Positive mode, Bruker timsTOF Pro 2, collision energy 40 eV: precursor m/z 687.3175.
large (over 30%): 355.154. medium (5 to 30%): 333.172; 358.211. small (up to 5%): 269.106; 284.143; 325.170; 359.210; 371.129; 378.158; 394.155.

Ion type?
[2M+Na]+
Top-ranked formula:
C20H20N4O
Give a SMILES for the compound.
c1ccc(-n2ncc(C(=O)N3CCc4c(C)cccc4C3)c2C)nc1
Putative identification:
5-methyl-2-[5-methyl-1-(pyridin-2-yl)-1H-pyrazole-4-carbonyl]-1,2,3,4-tetrahydroisoquinoline
